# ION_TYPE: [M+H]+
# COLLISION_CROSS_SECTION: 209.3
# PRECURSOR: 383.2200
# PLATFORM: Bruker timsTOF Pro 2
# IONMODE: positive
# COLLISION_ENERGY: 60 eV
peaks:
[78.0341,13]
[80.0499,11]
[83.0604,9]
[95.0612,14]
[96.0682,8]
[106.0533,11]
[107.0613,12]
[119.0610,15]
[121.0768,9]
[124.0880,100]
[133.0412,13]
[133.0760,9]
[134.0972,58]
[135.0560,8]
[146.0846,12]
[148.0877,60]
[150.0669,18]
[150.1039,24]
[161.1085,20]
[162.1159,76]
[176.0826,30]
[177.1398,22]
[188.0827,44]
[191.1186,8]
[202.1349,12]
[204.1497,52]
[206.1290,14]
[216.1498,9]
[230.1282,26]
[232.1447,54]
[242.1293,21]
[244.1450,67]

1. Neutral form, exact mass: 382.2117
2. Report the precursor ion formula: C20H27N6O2+
3. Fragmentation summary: 244.1450 C14H18N3O+; 232.1447 C13H18N3O+; 204.1497 C12H18N3+; 188.0827 C10H10N3O+; 176.0826 C9H10N3O+; 162.1159 C10H14N2+; 148.0877 C8H10N3+; 124.0880 C6H10N3+
4. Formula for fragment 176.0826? C9H10N3O+
5. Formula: C20H26N6O2
6. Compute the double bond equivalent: 11
7. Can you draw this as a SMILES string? C1CC(NC(=O)c2ccnc(N3CCC(C)C3)c2)C(=O)N1c1cc(C)nn1C
